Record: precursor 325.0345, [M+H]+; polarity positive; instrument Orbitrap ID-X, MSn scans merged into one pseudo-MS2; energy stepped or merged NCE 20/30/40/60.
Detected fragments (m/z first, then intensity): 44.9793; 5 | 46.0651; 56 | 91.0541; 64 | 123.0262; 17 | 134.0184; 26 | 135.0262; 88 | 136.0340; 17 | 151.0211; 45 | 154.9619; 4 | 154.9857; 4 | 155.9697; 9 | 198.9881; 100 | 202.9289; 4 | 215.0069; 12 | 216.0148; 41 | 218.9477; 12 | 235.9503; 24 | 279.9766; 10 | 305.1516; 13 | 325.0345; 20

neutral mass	324.0272
precursor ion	C10H17N2O4S3+
fragments	216.0148 C8H10NO2S2+, 198.9881 C8H7O2S2+, 135.0262 C8H7S+, 134.0184 C8H6S+, 46.0651 C2H8N+
formula	C10H16N2O4S3
rdbe	4
class	2,3,5-trisubstituted thiophenes
groups	sulfone, secondary amine, sulfonamide, thiophene
smiles	CCNC1CC(C)S(=O)(=O)c2sc(S(N)(=O)=O)cc21
name	dorzolamide
